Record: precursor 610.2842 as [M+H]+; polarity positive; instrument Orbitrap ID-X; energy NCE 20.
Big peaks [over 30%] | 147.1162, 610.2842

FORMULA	C35H39N5O3S
SMILES	CCn1c(CCCc2ccc(-c3ccc(NS(=O)(=O)c4ccccc4)cn3)cc2)nn(Cc2ccc(C(C)(C)C)cc2)c1=O
